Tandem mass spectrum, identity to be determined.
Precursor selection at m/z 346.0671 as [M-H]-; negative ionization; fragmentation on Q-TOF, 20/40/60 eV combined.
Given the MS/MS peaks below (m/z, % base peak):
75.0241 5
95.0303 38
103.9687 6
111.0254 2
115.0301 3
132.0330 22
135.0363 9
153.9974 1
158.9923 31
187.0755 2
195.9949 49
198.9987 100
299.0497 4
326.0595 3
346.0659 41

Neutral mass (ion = [M-H]-): 346.0671 + 1.0073 = 347.0744 Da.
100 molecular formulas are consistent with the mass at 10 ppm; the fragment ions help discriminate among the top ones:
C16H14FN3O3S +1.1 ppm, 100%
C13H15F2N3O4S -2.2 ppm, 100%
C11H15ClFN7OS +3.6 ppm, 100%
C10H15FN7O2PS +4.1 ppm, 100%
While C16H14FN3O3S and C13H15F2N3O4S explain an equal share of the peaks, the assignment goes to C16H14FN3O3S (+1.1 ppm, RDBE 11).
Going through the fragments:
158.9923 C6H4FO2S-, loss of C10H9N3O
95.0303 C6H4F-, loss of C10H9N3O3S
75.0241 C6H3-, loss of C10H10FN3O3S
Rough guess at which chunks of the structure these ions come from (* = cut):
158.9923 *S(=O)(=O)c1ccccc1F
95.0303 *c1ccccc1F
75.0241 *c1ccccc1
The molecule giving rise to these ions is O=S(=O)(Nc1nnc(CCc2ccccc2)o1)c1ccccc1F (C16H14FN3O3S).
